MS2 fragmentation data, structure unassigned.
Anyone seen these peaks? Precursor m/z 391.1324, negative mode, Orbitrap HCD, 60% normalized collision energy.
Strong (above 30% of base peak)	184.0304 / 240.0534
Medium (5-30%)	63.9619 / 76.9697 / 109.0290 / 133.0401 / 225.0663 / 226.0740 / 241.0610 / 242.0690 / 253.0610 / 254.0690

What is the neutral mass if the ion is [M-H]-? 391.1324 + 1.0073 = 392.1397 Da.
72 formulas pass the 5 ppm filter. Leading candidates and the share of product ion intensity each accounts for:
C13H25N6O4PS +0.3 ppm, 87%
C16H28ClF3O3S -0.8 ppm, 93%
C12H21FN8O4S +1.6 ppm, 100%
C17H26F2N2O2S2 -1.8 ppm, 92%
C19H24N2O5S -2.3 ppm, 100%
Equal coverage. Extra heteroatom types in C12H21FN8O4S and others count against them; C19H24N2O5S stands (-2.3 ppm, RDBE 9).
MS2 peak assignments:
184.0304 C7H8N2O2S-, loss of C12H15O3
133.0401 C7H5N2O-, loss of C12H18O4S
76.9697 CHO2S-, loss of C18H22N2O3
63.9619 O2S-, loss of C19H23N2O3
Which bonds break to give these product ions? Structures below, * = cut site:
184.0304 *Nc1cccc(NS(C)(=O)=O)c1
133.0401 *Nc1cccc(NC(*)=O)c1
76.9697 *S(C)(=O)=O
These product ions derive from CCCOc1ccc(C(=O)Nc2cccc(NS(C)(=O)=O)c2)cc1OCC, molecular formula C19H24N2O5S.
